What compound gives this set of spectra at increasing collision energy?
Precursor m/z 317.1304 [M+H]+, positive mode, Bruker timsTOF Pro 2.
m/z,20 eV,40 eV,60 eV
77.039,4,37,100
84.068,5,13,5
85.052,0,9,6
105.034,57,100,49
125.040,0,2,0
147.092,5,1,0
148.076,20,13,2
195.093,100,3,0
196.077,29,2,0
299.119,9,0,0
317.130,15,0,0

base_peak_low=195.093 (C10H12FN2O+); base_peak_high=77.039 (C6H5+)
formula: C17H17FN2O3
name: 2-(2-fluorophenoxy)-N-[2-(phenylformamido)ethyl]acetamide
smiles: O=C(COc1ccccc1F)NCCNC(=O)c1ccccc1
